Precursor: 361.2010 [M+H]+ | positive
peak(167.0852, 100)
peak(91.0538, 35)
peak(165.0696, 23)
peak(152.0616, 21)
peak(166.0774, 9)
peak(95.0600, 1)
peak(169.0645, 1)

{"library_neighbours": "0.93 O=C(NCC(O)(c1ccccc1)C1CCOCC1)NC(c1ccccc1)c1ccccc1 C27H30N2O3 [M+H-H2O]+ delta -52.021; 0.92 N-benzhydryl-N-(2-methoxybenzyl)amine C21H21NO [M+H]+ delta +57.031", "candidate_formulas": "C17H24F4N4 (0.0 ppm), C13H30ClFN4O4 (-0.7 ppm), C22H24N4O (-3.6 ppm); 25 CHNOPSFCl formulas within 5 ppm", "formula": "C22H24N4O", "diagnostic_ions": "91.0538 = benzyl/tropylium", "smiles": "C1(C(=O)NCCc2cnc[nH]2)CN(C(c2ccccc2)c2ccccc2)C1", "instrument": "Orbitrap ID-X", "collision_energy": "60% (normalized)"}
